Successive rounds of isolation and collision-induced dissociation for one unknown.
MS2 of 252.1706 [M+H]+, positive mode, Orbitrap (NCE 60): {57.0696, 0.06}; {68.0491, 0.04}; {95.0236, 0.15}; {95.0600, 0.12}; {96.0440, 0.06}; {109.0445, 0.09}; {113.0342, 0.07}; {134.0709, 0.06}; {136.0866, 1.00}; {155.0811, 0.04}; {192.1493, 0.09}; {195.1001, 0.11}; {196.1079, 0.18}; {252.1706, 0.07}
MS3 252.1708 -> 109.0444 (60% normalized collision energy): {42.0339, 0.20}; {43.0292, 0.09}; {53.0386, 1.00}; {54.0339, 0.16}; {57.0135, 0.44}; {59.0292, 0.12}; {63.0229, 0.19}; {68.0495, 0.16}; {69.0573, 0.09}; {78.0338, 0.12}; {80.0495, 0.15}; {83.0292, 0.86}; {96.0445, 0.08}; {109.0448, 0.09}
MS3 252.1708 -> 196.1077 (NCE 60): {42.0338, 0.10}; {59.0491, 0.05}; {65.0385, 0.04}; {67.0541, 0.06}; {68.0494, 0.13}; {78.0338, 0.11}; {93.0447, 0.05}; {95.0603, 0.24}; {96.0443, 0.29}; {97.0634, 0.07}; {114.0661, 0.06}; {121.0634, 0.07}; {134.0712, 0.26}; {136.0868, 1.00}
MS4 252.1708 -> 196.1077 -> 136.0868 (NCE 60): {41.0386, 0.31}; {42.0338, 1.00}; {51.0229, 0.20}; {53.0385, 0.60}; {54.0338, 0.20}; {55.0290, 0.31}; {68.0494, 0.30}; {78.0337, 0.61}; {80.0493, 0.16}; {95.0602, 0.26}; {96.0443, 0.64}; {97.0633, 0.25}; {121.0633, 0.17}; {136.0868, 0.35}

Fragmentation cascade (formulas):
C13H22N3O2+ -(C4H8)-> C9H14N3O2+ -(C2H4O2)-> C7H10N3+
Formula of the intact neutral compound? C13H21N3O2. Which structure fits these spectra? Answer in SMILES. COC(=O)C1CCn2c(nnc2CC(C)(C)C)C1.
